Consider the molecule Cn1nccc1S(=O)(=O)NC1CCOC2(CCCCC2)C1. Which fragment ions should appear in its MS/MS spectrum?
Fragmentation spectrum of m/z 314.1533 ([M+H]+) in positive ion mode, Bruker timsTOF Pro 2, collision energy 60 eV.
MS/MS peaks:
79.055 67 C6H7+
79.981 23 H2NO2S+
81.045 50 C4H5N2+
81.071 100 C6H9+
82.052 52 C4H6N2+
83.061 96 C4H7N2+
145.011 24
162.034 78
Collision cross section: 180.3
